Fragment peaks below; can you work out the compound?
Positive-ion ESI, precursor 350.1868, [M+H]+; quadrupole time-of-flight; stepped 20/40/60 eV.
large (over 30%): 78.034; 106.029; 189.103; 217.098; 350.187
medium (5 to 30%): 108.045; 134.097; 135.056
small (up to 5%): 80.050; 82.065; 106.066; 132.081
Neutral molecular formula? C21H23N3O2. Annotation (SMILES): CC1Cc2ccccc2N1C(=O)C1CCN(C(=O)c2cccnc2)CC1.
